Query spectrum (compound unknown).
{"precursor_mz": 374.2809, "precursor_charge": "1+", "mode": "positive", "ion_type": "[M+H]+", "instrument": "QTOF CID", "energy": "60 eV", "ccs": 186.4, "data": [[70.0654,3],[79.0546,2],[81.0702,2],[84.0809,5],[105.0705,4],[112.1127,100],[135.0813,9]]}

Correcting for [M+H]+, the parent compound comes out at 374.2809 - 1.0073 = 373.2736 Da.
formula_candidates=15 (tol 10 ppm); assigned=C22H35N3O2; error=+1.9 ppm; rdbe=7
Product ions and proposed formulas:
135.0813 C9H11O+, loss of C13H25N3O
112.1127 C7H14N+, loss of C15H22N2O2
105.0705 C8H9+, loss of C14H27N3O2
84.0809 C5H10N+, loss of C17H26N2O2; tetrahydropyridinium (piperidine type)
Cleavage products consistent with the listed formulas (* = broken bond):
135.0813 *C(C)c1ccccc1OC
112.1127 *CC1CCCCN1C
105.0705 *c1ccccc1C(*)C
Taken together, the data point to 3-(2-methoxyphenyl)-1-{4-[(1-methylpiperidin-2-yl)methyl]piperazin-1-yl}butan-1-one (C22H35N3O2; COc1ccccc1C(C)CC(=O)N1CCN(CC2CCCCN2C)CC1).
Without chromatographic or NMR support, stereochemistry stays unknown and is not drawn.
